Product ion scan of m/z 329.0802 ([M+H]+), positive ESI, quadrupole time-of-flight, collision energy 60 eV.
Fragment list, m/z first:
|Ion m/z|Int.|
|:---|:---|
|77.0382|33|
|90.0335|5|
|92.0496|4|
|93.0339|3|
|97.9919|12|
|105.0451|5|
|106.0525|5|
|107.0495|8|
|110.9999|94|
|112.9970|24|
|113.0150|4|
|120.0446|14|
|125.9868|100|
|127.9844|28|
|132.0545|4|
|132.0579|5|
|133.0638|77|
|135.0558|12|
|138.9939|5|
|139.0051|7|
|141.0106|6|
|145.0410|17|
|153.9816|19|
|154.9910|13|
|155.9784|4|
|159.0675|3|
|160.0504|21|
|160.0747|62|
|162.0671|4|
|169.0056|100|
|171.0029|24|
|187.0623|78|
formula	C16H13ClN4O2
smiles	COc1cc(Cl)ccc1C(=O)Nc1ccc(-c2nnc[nH]2)cc1
